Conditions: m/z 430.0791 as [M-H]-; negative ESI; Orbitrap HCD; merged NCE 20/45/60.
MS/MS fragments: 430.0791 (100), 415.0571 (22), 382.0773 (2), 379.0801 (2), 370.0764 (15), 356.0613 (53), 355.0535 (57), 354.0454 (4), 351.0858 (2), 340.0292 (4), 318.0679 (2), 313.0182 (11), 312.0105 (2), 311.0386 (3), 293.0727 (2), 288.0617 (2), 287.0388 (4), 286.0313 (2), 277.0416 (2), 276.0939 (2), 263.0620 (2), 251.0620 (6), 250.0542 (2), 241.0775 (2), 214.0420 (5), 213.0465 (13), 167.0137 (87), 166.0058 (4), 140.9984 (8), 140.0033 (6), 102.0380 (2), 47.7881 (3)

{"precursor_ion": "C21H18ClFN3O2S-", "fragments": "415.0571 C20H15ClFN3O2S-; 370.0764 C19H14ClFN3O2-; 356.0613 C18H12ClFN3O2-; 313.0182 C16H7ClFN2O2-; 213.0465 C12H6FN2O-", "neutral_losses": "CH3 (a methyl radical) to 415.0571", "formula": "C21H19ClFN3O2S", "rdbe": "13", "smiles": "COc1ccc(Nc2c(C(=O)N3CCSCC3)cnc3ccc(F)cc23)cc1Cl"}
